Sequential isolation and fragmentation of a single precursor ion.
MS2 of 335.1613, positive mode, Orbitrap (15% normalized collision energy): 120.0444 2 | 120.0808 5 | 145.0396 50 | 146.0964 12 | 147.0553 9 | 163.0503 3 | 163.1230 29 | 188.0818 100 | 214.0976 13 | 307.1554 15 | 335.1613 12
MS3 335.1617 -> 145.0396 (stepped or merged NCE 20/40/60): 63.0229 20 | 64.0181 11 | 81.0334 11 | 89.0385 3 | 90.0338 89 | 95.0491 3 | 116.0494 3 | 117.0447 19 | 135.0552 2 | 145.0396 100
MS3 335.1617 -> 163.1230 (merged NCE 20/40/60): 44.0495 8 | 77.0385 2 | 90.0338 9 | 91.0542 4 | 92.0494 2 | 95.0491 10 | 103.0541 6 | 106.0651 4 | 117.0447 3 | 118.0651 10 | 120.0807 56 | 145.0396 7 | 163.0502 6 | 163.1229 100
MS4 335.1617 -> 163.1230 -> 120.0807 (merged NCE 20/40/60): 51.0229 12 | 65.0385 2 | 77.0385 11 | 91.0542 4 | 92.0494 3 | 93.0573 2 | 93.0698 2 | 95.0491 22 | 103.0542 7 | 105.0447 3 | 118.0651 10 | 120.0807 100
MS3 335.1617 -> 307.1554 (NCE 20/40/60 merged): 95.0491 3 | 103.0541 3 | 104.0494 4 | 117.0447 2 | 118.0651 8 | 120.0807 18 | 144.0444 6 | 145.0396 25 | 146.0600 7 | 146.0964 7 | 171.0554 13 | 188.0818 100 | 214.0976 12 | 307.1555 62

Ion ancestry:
C18H19N6O+ -(C8H4N4O)-> C10H15N2+ -(C2H5N)-> C8H10N+
C18H19N6O+ -(N2)-> C18H19N4O+
State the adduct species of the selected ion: [M+H]+
Which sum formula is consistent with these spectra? C18H18N6O
What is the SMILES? c1cccc(N2CCN(C(=O)c3ccccc3-n3cnnn3)CC2)c1
